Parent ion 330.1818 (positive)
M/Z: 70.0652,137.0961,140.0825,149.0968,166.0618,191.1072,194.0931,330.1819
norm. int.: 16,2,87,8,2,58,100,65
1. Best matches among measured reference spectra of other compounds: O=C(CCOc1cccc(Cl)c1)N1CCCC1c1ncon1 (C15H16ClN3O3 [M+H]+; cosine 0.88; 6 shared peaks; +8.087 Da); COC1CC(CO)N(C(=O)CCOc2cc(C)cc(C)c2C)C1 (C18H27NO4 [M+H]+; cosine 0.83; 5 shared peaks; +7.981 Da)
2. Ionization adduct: [M+H]+
3. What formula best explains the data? C18H23N3O3
4. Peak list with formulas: 194.0931 C9H12N3O2+, 191.1072 C12H15O2+, 140.0825 C6H10N3O+
5. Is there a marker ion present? 70.0652 = pyrrolinium (proline/pyrrolidine immonium)
6. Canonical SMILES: Cc1cc(C)c(C)c(OCCC(=O)N2CCCC2c2ncon2)c1
7. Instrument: Bruker timsTOF Pro 2
8. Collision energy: 20 eV
9. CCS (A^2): 183.0
